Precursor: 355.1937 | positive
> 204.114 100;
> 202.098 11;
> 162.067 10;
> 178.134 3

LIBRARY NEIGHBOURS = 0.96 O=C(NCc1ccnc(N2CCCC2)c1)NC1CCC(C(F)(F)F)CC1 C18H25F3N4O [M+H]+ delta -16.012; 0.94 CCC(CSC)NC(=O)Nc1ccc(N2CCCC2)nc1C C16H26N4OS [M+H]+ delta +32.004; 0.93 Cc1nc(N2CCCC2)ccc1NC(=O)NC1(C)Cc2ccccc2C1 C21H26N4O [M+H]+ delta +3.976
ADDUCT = [M+H]+
NEUTRAL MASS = 354.1856
FORMULA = C20H23FN4O
SMILES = Cc1nc(N2CCCC2)ccc1NC(=O)NC1(c2ccccc2F)CC1
INSTRUMENT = Bruker timsTOF Pro 2
COLLISION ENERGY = 40 eV
CCS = 190.9
